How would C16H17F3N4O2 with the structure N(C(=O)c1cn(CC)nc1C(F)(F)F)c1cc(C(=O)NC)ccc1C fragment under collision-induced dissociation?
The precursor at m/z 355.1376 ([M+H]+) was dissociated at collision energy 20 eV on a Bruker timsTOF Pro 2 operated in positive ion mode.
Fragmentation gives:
mz | relative abundance | Annotation
:--- | :--- | :---
278.1092 | 6 | C14H14F2N3O+
295.1194 | 95 | C16H15N4O2+
298.1164 | 6 | C14H15F3N3O+
304.0889 | 2 | C15H12F2N3O2+
315.1259 | 8 | C16H16FN4O2+
324.0965 | 100 | C15H13F3N3O2+
335.1318 | 85 | C16H17F2N4O2+
337.1328 | 3 | 
355.1380 | 70 | C16H18F3N4O2+
Ion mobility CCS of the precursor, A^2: 183.2
